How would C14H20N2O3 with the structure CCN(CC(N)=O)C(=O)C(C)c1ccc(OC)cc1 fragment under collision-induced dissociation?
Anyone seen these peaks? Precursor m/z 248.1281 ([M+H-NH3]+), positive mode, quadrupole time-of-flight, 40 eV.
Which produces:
77.039;7
79.055;10
91.055;4
103.055;13
105.070;41
120.058;9
135.081;100
